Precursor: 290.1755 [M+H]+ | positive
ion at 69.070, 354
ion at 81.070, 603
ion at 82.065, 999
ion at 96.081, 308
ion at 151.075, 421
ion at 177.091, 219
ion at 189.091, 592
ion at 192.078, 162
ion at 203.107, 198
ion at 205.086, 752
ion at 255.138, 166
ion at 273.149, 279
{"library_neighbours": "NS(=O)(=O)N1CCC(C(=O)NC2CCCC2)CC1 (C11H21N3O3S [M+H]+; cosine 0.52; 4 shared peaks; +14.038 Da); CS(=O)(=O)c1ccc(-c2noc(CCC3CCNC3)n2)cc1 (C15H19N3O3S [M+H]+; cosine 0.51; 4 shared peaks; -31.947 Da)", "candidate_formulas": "C10H23N7OS (-0.9 ppm), C17H23NO3 (+1.5 ppm), C15H25F2NS (+2.2 ppm), C14H24FNO4 (-2.5 ppm), C7H21F2N7O3 (+2.9 ppm); 6 CHNOPSFCl formulas within 5 ppm", "formula": "C17H23NO3", "fragments": "205.086 C12H13O3+; 189.091 C12H13O2+; 151.075 C9H11O2+; 82.065 C5H8N+; 81.070 C6H9+", "class": "Indanes / Indanones", "smiles": "COc1cc2c(cc1OC)C(=O)C(CC1CCNCC1)C2", "instrument": "Orbitrap ID-X", "collision_energy": "NCE 45%"}
